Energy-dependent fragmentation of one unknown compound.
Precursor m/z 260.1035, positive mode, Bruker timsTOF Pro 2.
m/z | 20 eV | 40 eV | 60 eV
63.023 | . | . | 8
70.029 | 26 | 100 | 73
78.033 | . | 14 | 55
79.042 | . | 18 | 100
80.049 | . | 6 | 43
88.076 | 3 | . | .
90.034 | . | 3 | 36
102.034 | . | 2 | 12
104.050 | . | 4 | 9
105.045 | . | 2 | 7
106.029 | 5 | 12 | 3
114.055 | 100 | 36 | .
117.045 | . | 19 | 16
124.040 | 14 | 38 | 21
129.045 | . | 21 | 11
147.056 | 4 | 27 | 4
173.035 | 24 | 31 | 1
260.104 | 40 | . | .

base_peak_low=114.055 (C5H8NO2+); base_peak_high=79.042 (C5H5N+)
Question: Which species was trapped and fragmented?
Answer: [M+H]+
Question: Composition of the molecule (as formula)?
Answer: C13H13N3O3
Question: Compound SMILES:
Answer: O=C(c1cc(-c2cccnc2)on1)N1CCOCC1
